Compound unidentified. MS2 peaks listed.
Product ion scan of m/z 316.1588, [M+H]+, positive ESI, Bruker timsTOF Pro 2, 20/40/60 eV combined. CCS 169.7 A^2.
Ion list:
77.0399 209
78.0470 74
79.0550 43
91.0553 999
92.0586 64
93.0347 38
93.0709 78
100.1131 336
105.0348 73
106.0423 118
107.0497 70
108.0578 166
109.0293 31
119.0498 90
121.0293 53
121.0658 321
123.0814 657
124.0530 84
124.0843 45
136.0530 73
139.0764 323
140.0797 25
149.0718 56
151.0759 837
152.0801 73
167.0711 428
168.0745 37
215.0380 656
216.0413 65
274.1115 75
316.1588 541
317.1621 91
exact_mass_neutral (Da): 315.1504. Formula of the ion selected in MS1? C15H26NO4S+. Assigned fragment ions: 215.0380 C9H11O4S+, 151.0759 C9H11O2+, 123.0814 C8H11O+, 100.1131 C6H14N+, 91.0553 C7H7+. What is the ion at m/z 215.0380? C9H11O4S+. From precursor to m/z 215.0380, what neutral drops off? C6H15N. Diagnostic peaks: 77.0399 = phenyl. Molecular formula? C15H25NO4S. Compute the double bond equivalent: 4. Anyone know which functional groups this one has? methoxy, sulfonamide, benzene ring. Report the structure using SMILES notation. O=S(=O)(c1cc(OC)c(C)cc1OC)N(CCC)CCC. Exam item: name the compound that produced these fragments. 2,5-dimethoxy-4-methyl-N,N-dipropylbenzene-1-sulfonamide.
